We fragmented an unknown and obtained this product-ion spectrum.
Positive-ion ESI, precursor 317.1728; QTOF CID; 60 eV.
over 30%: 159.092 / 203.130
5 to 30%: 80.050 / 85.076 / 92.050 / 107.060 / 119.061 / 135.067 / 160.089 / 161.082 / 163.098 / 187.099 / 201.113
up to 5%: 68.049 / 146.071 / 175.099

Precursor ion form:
[M+H]+
What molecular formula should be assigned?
C15H20N6O2
What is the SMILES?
Cn1cc(OC2CN(c3cc(NC4CC4)ncn3)CC2O)cn1
